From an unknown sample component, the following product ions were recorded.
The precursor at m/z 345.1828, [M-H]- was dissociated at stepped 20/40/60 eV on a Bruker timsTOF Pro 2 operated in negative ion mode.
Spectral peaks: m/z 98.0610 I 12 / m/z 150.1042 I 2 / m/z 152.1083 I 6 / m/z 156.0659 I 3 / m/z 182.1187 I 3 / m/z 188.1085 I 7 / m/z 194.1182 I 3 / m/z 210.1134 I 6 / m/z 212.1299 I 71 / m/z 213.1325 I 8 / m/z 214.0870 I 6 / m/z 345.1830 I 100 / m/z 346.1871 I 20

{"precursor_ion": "C19H25N2O4-", "fragments": "214.0870 C13H12NO2-, 212.1299 C11H18NO3-, 188.1085 C12H14NO-, 152.1083 C9H14NO-, 98.0610 C5H8NO-", "formula": "C19H26N2O4", "groups": "amide, lactam, alcohol, benzene ring", "smiles": "O=C(NC1(CO)CCOCC1)C1CCC(=O)N(Cc2ccccc2)C1"}
